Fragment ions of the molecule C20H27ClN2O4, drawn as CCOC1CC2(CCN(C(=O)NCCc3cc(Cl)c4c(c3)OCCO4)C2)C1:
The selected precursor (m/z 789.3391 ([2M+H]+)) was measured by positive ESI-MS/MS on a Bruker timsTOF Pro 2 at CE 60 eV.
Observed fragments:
strong (>30%): 136.076 [C8H10NO+] 395.174 [C20H28ClN2O4+]
medium (5-30%): 93.071 [C7H9+] 156.139 [C9H18NO+] 182.118 [C10H16NO2+] 154.086 [C8H12NO2+] 107.050 [C7H7O+] 110.097 [C7H12N+] 197.037 [C10H10ClO2+]
weak (<5%): 91.054 [C7H7+] 108.081 [C7H10N+]
